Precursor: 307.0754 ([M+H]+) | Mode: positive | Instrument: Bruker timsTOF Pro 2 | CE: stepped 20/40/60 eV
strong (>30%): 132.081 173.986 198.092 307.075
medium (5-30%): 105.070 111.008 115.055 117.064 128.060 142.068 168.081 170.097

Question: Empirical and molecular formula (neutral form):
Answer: C14H14N2O4S
Question: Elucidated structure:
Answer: NS(=O)(=O)c1ccc(C(=O)N2CCc3ccccc3C2)o1
